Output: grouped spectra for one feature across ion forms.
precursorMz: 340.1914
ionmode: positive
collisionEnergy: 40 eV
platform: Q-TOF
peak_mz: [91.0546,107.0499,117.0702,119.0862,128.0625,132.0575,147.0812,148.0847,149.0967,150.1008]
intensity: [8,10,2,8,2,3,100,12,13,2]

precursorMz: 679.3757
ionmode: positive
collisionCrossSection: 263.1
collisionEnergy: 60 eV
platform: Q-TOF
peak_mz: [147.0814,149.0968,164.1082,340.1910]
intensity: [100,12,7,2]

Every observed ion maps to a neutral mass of 339.1841 from 340.1914 as [M+H]+; 339.1842 from 679.3757 as [2M+H]+.
formula: C21H25NO3
fragments: from the [M+H]+ precursor, 149.0967 C10H13O+, 147.0812 C10H11O+, 119.0862 C9H11+, 107.0499 C7H7O+, 91.0546 C7H7+
smiles: CCCOc1cccc(CC(=O)NCCc2ccc3c(c2)CCO3)c1
